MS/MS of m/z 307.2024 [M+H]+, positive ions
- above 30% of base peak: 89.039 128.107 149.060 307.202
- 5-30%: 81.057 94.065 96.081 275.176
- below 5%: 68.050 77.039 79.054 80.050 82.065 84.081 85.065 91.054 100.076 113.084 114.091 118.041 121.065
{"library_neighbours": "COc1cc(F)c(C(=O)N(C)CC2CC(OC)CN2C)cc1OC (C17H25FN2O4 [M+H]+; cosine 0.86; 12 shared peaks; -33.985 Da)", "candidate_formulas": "C17H26N2O3 (+2.6 ppm), C16H31ClO3 (-3.4 ppm), C17H29ClF2 (+8.3 ppm), C14H30N2O3S (-8.5 ppm), C12H24F2N6O (-9.3 ppm); 14 CHNOPSFCl formulas within 10 ppm", "formula": "C17H26N2O3", "precursor_ion": "C17H27N2O3+", "smiles": "COCc1ccc(C(=O)N(C)CC2CC(OC)CN2C)cc1", "instrument": "Bruker timsTOF Pro 2", "collision_energy": "stepped 20/40/60 eV", "ccs": "175.7"}
